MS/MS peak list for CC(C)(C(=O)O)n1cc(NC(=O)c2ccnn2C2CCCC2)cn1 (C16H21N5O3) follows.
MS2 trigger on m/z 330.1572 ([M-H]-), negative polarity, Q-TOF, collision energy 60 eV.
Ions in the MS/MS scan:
```text
67.0293 [999] [C3H3N2-]
81.0443 [53] [C4H5N2-]
106.0400 [101] [C5H4N3-]
108.0198 [869] [C4H2N3O-]
108.0808 [675]
110.0361 [56] [C4H4N3O-]
124.0879 [32] [C6H10N3-]
133.0786 [39] [C8H9N2-]
160.0902 [35]
164.0832 [38] [C8H10N3O-]
173.0832 [49]
191.0920 [35]
244.1152 [44]
```
Collision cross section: 197.3
